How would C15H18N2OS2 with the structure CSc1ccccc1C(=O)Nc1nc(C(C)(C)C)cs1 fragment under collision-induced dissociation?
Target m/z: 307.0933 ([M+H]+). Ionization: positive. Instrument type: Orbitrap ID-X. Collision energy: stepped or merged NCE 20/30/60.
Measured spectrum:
**> 30 %** 110.990,151.021 [C8H7OS+],307.093 [C15H19N2OS2+]
**5–30 %** 44.979 [CHS+],123.026 [C7H7S+],236.020
**≤ 5 %** 72.080
